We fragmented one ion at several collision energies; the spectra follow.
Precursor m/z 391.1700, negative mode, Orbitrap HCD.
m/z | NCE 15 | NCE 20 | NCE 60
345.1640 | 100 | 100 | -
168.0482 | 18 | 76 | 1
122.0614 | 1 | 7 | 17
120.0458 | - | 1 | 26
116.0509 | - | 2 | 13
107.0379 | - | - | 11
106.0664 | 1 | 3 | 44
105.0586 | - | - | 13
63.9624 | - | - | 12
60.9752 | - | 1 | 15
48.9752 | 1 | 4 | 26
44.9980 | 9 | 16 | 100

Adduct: [M+HCOO]-
Fragments: 345.1640 C19H25N2O2S-; 168.0482 C8H10NOS-; 122.0614 C7H8NO-; 120.0458 C7H6NO-; 116.0509 C8H6N-; 107.0379 C6H5NO-; 106.0664 C7H8N-; 105.0586 C7H7N-
Formula: C19H26N2O2S
Smiles: C[S+]([O-])Cc1ccccc1NC(=O)NC1CC2CC1C1CCCC21
